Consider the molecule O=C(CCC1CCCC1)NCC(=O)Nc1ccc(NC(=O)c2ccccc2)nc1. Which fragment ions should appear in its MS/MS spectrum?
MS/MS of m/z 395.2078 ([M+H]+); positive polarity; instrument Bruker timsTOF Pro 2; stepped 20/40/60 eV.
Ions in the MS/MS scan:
77.039:17 (C6H5+)|79.055:16 (C6H7+)|105.034:34 (C7H5O+)|196.088:23 (C12H10N3+)|214.098:32 (C12H12N3O+)|253.109:24 (C14H13N4O+)|271.120:40 (C14H15N4O2+)|395.209:100 (C22H27N4O3+)
